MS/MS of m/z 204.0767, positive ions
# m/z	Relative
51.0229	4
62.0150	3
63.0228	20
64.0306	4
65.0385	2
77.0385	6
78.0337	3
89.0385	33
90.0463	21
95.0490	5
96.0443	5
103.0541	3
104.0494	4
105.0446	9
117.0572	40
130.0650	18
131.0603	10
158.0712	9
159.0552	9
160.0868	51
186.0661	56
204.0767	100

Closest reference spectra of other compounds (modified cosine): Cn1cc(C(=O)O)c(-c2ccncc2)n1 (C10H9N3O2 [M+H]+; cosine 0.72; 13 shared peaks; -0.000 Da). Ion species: [M+H]+. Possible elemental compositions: C10H9N3O2 (-0.3 ppm), C5H10ClN7 (+4.0 ppm), C5H12F3N3S (-4.8 ppm); 4 CHNOPSFCl formulas within 5 ppm. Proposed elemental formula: C10H9N3O2. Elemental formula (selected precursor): C10H10N3O2+. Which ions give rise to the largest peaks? 186.0661 C10H8N3O+, 160.0868 C9H10N3+, 158.0712 C9H8N3+, 78.0337 C5H4N+, 63.0228 C5H3+, 62.0150 C5H2+. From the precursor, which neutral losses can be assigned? H2O (water) to 186.0661; CO2 (carbon dioxide) to 160.0868; CH2O2 (formic acid (or H2O + CO)) to 158.0712. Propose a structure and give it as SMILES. Cn1cc(C(=O)O)c(-c2cccnc2)n1. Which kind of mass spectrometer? Orbitrap ID-X, MSn scans merged into one pseudo-MS2. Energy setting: NCE 20/40/45/60 merged.
